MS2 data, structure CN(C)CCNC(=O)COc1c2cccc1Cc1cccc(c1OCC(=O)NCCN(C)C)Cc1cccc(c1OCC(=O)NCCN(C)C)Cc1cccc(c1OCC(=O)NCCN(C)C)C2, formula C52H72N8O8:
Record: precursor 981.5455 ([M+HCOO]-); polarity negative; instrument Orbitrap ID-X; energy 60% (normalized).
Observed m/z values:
>30% at m/z 145.0978 [C6H13N2O2-] 421.1419 422.1515 423.1591 551.2541.
